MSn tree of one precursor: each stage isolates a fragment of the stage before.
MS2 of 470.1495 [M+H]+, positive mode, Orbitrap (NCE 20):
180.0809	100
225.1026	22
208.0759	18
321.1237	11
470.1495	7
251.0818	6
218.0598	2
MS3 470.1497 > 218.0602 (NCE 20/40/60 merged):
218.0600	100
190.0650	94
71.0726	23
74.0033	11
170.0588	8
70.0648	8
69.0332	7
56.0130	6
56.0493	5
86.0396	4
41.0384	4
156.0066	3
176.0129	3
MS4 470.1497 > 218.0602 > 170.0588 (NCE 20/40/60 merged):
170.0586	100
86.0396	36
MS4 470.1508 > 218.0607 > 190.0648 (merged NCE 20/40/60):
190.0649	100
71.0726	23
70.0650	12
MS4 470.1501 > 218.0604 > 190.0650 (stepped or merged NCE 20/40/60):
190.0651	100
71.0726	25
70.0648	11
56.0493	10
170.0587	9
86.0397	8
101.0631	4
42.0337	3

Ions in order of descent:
C22H21F5N3O3+ -(C7H13F5N2O2)-> C15H8NO+ -(C4)-> C11H8NO+
C22H21F5N3O3+ -(C7H13F5N2O2)-> C15H8NO+ -(CO)-> C14H8N+
Formula: C22H20F5N3O3
Class: Organoheterocyclic compounds > Benzazepines > Dibenzazepines
Smiles: CC(C)(C(=O)NCC(F)(F)C(F)(F)F)C(=O)NC1C(=O)Nc2ccccc2-c2ccccc21
